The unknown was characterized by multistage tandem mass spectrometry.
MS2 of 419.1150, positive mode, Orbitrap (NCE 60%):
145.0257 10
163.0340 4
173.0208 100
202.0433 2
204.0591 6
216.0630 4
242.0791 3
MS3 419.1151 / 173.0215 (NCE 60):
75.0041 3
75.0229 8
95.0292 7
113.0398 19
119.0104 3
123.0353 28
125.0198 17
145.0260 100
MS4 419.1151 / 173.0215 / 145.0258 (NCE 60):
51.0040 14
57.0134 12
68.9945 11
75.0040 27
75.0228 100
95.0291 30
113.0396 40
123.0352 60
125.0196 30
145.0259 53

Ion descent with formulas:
C20H18F3N4OS+, minus C12H14N4S gives C8H4F3O+, minus CO gives C7H4F3+
ADDUCT	[M+H]+
FORMULA	C20H17F3N4OS
SMILES	c1(N2CCN(C(=O)c3ccc(C(F)(F)F)cc3)CC2)ccc(-c2cccs2)nn1
